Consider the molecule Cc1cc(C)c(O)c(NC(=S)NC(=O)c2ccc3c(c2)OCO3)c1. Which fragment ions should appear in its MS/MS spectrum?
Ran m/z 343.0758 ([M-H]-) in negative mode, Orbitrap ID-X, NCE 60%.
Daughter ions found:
peak_list:
  - [178.0322, 100]
  - [146.0603, 53]
  - [161.0711, 42]
  - [57.9751, 26]
  - [160.0634, 25]
  - [41.9980, 17]
  - [279.0765, 12]
  - [93.0339, 8]
  - [235.0863, 4]
  - [162.0550, 4]
  - [223.0867, 3]
  - [163.0089, 3]
  - [236.0702, 2]
  - [195.0920, 2]
  - [121.0288, 2]
  - [118.0291, 2]
